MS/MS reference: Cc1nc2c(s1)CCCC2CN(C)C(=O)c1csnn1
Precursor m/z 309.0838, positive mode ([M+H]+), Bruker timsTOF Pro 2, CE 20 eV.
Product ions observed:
abundant (30-100%): 281.078 / 309.084 / 197.111 / 166.069
less abundant (5-30%): 221.111 / 154.069 / 223.091 / 195.095 / 164.053 / 247.090
low abundance (0-5%): 183.030 / 199.107 / 125.043 / 152.053 / 253.083
CCS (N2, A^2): 167.7
